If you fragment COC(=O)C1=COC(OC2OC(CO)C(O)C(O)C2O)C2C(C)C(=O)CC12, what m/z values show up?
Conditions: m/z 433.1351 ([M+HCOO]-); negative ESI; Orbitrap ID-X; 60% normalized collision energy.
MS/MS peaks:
#Peak m/z,Int.,assignment
44.9978,100,CHO2-
59.0134,4,C2H3O2-
68.9978,17,C3HO2-
101.0241,51,C4H5O3-
123.0448,8,C7H7O2-
125.0240,2,C6H5O3-
127.0396,3,C6H7O3-
